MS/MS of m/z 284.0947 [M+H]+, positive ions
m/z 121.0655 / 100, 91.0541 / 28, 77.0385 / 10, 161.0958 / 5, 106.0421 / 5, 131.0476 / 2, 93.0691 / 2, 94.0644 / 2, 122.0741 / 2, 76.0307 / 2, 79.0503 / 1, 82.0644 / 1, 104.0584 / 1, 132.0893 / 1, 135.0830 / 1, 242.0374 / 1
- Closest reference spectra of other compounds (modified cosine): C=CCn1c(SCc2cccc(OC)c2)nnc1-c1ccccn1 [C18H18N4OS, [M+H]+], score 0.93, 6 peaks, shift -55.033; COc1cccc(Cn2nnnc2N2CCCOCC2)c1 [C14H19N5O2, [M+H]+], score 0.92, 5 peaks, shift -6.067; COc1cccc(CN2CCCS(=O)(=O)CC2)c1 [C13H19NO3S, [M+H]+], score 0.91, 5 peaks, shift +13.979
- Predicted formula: C13H17NO4S
- What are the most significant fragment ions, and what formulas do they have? 121.0655 C8H9O+; 106.0421 C7H6O+; 91.0541 C7H7+; 77.0385 C6H5+
- Anything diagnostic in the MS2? 91.0541 = benzyl/tropylium; 77.0385 = phenyl
- What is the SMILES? COc1cccc(CS(=O)(=O)CC(=O)NC2CC2)c1
- Instrument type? Bruker timsTOF Pro 2
- CE: stepped 20/40/60 eV
- CCS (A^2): 157.7
